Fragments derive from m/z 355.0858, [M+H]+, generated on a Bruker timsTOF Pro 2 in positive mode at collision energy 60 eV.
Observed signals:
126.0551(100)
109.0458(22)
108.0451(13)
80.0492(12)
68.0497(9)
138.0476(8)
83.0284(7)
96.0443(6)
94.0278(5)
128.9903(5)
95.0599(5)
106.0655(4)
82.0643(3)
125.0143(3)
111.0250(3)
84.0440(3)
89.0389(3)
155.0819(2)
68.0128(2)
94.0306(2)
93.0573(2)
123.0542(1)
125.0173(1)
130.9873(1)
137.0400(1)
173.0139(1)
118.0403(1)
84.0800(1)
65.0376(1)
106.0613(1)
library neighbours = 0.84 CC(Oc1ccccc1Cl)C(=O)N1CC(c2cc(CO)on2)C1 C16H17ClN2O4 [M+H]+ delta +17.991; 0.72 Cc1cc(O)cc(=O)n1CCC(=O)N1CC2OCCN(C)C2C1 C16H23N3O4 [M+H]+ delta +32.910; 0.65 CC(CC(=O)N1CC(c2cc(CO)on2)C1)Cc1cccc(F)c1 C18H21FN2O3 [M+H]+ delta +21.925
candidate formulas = C16H16ClFN2O4 (+0.7 ppm), C18H15N2O4P (+4.5 ppm), C9H21ClFN2O7P (+7.4 ppm); 125 CHNOPSFCl formulas within 10 ppm
formula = C16H16ClFN2O4
precursor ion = C16H17ClFN2O4+
fragments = 126.0551 C6H8NO2+; 109.0458 C7H6F+; 83.0284 C5H4F+; 80.0492 C5H6N+; 68.0497 C4H6N+
groups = amide, alcohol, benzene ring, aryl fluoride, aryl chloride
smiles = CC(Oc1ccc(F)cc1Cl)C(=O)N1CC(c2cc(CO)on2)C1
